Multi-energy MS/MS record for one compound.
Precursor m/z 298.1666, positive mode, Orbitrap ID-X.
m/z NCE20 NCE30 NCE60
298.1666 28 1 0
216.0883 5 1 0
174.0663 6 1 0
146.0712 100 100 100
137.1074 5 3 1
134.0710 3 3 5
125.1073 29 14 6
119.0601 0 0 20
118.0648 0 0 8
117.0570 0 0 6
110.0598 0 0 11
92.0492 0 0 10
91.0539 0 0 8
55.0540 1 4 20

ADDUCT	[M+H]+
FORMULA	C16H19N5O
SMILES	Cc1cnc2c(cnn2Cc2nc(C3CCCCC3)no2)c1
